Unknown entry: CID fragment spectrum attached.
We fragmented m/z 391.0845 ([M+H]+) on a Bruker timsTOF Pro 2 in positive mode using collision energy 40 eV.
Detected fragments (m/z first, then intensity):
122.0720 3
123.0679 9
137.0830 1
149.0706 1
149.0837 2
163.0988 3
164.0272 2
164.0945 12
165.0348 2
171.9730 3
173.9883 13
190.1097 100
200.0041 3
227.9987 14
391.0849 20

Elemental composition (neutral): C17H16Cl2N6O
Top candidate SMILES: CCc1cc(NC2CCN(c3ccc(Cl)c(Cl)c3)C2=O)n2ncnc2n1
